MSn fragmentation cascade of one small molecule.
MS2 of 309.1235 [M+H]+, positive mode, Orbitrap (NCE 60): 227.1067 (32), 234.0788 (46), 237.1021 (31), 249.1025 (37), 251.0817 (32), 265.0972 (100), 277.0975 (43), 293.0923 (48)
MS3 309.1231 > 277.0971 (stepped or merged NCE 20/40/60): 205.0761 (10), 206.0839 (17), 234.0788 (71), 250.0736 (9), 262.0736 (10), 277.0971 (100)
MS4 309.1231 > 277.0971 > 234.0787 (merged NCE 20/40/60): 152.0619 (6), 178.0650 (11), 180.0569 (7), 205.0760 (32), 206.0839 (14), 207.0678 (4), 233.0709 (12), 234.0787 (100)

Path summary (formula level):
C18H17N2O3+ -(CH4O)-> C17H13N2O2+ -(C2H3O)-> C15H10N2O+
Formula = C18H16N2O3
Name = 5-methoxy-2-[5-(4-methoxyphenyl)pyrimidin-4-yl]phenol
Smiles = COc1ccc(-c2cncnc2-c2ccc(OC)cc2O)cc1
